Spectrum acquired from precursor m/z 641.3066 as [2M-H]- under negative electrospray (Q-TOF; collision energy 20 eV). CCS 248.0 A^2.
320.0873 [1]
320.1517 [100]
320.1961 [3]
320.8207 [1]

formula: C17H23NO5
fragments: 320.1517 C17H22NO5-
